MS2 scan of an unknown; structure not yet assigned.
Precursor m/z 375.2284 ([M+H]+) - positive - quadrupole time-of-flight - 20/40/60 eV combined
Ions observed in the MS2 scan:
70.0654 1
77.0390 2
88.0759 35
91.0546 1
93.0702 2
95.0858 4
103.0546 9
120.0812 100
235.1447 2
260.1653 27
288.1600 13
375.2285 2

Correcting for [M+H]+, the parent compound comes out at 375.2284 - 1.0073 = 374.2211 Da.
formula_candidates=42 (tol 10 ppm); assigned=C21H30N2O4; error=+1.5 ppm; rdbe=8
Given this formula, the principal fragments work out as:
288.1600 C17H22NO3+, loss of morpholine (C4H9NO)
260.1653 C16H22NO2+, loss of C5H9NO2
120.0812 C8H10N+, loss of C13H21NO4; phenylalanine immonium
103.0546 C8H7+, loss of C13H24N2O4
95.0858 C7H11+, loss of C14H20N2O4
88.0759 C4H10NO+, loss of C17H21NO3
Give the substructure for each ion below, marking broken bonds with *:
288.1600 *C(=O)C(Cc1ccccc1)NC(=O)C(O)C1CCCCC1
260.1653 *C(Cc1ccccc1)NC(=O)C(O)C1CCCCC1
120.0812 *NC(*)Cc1ccccc1
103.0546 *C(*)Cc1ccccc1
Final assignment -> 2-cyclohexyl-2-hydroxy-N-[1-(morpholin-4-yl)-1-oxo-3-phenylpropan-2-yl]acetamide, C21H30N2O4, O=C(NC(Cc1ccccc1)C(=O)N1CCOCC1)C(O)C1CCCCC1
